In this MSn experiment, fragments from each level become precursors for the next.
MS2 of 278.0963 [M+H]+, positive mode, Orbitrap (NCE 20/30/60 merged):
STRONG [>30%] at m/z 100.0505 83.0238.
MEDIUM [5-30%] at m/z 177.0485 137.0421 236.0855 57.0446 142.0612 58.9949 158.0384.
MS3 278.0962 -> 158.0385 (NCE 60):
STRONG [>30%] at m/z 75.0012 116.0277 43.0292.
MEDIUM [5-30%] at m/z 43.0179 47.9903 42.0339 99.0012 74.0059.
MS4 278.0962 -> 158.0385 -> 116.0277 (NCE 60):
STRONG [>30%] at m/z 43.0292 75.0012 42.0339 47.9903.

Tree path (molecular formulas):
C13H16N3O2S+ -(C8H8O)-> C5H8N3OS+ -(C2H2O)-> C3H6N3S+
Formula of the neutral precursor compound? C13H15N3O2S
Top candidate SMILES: CC(=O)NC1=NN(C(C)=O)C(C)(c2ccccc2)S1
